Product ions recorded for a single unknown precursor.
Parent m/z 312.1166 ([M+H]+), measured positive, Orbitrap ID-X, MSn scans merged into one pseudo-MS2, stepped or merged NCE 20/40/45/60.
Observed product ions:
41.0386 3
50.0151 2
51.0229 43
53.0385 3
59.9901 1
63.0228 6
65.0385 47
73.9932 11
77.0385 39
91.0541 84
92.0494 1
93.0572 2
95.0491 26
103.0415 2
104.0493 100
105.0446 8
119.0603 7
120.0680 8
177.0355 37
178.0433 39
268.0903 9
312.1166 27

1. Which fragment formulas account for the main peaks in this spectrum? 268.0903 C15H14N3S+, 178.0433 C8H8N3S+, 177.0355 C8H7N3S+, 91.0541 C7H7+, 77.0385 C6H5+
2. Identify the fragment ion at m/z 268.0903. C15H14N3S+
3. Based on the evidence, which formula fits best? C17H17N3OS
4. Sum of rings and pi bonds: 11
5. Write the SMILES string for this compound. OCCn1c(SCc2ccccc2)nnc1-c1ccccc1
